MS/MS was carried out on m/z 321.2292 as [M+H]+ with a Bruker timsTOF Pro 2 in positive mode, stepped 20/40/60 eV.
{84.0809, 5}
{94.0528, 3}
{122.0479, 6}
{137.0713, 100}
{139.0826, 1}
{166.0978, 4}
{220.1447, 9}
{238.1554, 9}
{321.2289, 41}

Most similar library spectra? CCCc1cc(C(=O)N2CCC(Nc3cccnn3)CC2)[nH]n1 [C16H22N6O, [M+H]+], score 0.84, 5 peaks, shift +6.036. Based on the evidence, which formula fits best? C17H28N4O2. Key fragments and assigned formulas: 220.1447 C12H18N3O+, 137.0713 C7H9N2O+, 122.0479 C6H6N2O+. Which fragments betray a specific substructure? 84.0809 = tetrahydropyridinium (piperidine type). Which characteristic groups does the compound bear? amide, tertiary amine, piperidine, morpholine, pyrazole. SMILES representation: CC1CN(C2CCN(C(=O)c3cc(C(C)C)[nH]n3)CC2)CCO1.
